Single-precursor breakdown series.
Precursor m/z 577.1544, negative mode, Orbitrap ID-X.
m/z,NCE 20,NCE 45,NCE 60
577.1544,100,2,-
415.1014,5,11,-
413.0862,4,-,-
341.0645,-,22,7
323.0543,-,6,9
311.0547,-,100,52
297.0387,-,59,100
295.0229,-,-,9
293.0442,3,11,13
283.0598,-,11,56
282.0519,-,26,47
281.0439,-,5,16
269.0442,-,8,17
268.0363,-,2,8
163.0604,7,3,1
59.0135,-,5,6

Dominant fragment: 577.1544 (C27H29O14-) at low energy, 297.0387 (C16H9O6-) at high energy.
1. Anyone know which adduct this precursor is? [M-H]-
2. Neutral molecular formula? C27H30O14
3. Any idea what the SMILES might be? CC1OC(Oc2cc(O)c3c(=O)cc(-c4ccc(O)cc4)oc3c2C2OC(CO)C(O)C(O)C2O)C(O)C(O)C1O
